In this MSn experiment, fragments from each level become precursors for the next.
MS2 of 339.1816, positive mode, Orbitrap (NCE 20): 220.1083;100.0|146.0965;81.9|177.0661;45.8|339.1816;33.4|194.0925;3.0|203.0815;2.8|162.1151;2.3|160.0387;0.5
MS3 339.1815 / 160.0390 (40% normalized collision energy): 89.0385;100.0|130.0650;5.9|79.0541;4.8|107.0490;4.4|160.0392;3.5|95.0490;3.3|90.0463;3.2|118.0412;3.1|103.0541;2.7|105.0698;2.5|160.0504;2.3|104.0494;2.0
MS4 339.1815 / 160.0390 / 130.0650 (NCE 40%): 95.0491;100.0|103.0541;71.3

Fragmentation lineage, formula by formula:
C19H23N4O2+, minus C10H17N3 gives C9H6NO2+
- By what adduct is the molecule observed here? [M+H]+
- What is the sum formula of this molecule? C19H22N4O2
- Canonical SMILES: CN1CCN(C(=O)c2ccc(CNC(N)=O)cc2)Cc2ccccc21
